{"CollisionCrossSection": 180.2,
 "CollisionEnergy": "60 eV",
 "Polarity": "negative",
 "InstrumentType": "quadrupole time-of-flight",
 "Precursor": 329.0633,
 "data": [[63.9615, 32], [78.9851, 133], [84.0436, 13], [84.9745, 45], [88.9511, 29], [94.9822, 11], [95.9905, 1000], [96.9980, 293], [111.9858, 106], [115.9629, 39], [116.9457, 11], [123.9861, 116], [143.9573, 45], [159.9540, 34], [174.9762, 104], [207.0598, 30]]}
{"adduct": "[M-H]-", "neutral_mass": "330.0708", "precursor_ion": "C13H17N2O4S2-", "fragments": "174.9762 C5H5NO2S2-, 159.9540 C4H2NO2S2-, 143.9573 C4H2NOS2-, 123.9861 C5H2NOS-, 115.9629 C3H2NS2-, 95.9905 C4H2NS-, 78.9851 CH3O2S-, 63.9615 O2S-", "formula": "C13H18N2O4S2", "rdbe": "6", "groups": "amide; lactam; thiophene", "smiles": "CCC(C(=O)Nc1sccc1S(C)(=O)=O)N1CCCC1=O"}
